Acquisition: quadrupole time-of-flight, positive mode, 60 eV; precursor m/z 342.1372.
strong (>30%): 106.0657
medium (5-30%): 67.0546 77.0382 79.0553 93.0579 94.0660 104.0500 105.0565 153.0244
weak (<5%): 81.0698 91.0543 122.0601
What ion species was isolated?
[M+H]+
Neutral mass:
341.1297
The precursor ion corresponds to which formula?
C16H24NO5S+
Identify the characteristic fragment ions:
91.0543 = benzyl/tropylium; 77.0382 = phenyl
Composition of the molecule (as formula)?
C16H23NO5S
Q: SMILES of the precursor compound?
CC1(C)CCCC(CS(=O)(=O)Nc2ccc(CC(=O)O)cc2)O1
Name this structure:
2-{4-[(6,6-dimethyloxan-2-yl)methanesulfonamido]phenyl}acetic acid
